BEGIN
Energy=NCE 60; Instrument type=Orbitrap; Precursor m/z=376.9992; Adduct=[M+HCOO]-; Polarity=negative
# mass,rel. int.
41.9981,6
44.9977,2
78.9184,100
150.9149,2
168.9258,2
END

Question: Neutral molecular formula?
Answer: C11H13BrN2O5
Question: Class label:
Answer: Pyrimidine nucleosides / Pyrimidine 2-deoxyribonucleosides
Question: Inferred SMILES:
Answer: O=c1[nH]c(=O)n(C2CC(O)C(CO)O2)cc1C=CBr
Question: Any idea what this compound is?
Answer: Brivudine
